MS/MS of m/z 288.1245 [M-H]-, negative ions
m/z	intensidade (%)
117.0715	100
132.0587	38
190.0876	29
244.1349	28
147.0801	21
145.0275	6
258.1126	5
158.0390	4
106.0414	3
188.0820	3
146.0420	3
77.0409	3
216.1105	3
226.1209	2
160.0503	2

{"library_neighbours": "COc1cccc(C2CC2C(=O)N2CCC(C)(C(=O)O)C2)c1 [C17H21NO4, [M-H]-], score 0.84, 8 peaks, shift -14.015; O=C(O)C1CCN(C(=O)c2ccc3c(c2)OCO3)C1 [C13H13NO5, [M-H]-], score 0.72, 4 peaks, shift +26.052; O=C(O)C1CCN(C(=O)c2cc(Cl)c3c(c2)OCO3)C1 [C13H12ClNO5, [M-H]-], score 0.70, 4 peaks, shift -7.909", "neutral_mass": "289.1314", "formula": "C16H19NO4", "precursor_ion": "C16H18NO4-", "smiles": "COc1cccc(C2CC2C(=O)N2CCC(C(=O)O)C2)c1", "instrument": "Bruker timsTOF Pro 2", "collision_energy": "40 eV", "ccs": "168.9"}
